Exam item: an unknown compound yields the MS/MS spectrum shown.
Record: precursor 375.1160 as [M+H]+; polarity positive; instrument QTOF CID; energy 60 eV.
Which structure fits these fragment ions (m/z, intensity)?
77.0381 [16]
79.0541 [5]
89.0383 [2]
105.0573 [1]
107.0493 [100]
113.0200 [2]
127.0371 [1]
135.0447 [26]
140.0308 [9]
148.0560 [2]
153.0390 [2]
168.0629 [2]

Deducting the [M+H]+ adduct from the precursor gives 375.1160 - 1.0073 = 374.1087 Da.
Accurate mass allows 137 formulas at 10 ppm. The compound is C19H16F2N2O4 (+2.4 ppm, 12 rings plus double bonds).
So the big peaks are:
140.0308 C7H4F2N+, loss of C12H13NO4
107.0493 C7H7O+, loss of C12H10F2N2O3
79.0541 C6H7+, loss of C13H10F2N2O4
77.0381 C6H5+, loss of C13H12F2N2O4; phenyl
Compound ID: 4-({[1-(3,4-difluorophenyl)-2-oxopyrrolidin-3-yl]formamido}methyl)benzoic acid; molecular formula C19H16F2N2O4; SMILES O=C(O)c1ccc(CNC(=O)C2CCN(c3ccc(F)c(F)c3)C2=O)cc1
